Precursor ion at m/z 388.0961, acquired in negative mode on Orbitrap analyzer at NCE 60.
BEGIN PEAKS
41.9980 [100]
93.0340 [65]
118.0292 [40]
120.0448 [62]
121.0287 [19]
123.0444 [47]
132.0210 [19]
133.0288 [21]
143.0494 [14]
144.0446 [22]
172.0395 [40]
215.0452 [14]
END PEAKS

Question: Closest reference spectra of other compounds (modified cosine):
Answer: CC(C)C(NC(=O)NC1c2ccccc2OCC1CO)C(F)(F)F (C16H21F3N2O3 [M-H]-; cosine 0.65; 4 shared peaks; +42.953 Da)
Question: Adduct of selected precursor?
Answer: [M-H]-
Question: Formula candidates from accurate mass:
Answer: C20H16N5O2P (-2.0 ppm), C18H19N3O5S (-3.0 ppm), C14H20F4NO5P (+4.8 ppm); 79 CHNOPSFCl formulas within 5 ppm
Question: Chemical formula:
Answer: C18H19N3O5S
Question: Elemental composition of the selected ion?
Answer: C18H18N3O5S-
Question: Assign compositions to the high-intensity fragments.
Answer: 120.0448 C7H6NO-; 93.0340 C6H5O-; 41.9980 CNO-
Question: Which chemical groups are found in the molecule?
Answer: carboxylic acid, amide, lactam, phenol, primary amine, thioether, benzene ring
Question: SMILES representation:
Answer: CC=CC1=C(C(=O)O)N2C(=O)C(NC(=O)C(N)c3ccc(O)cc3)C2SC1
Question: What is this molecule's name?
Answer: Cefprozil
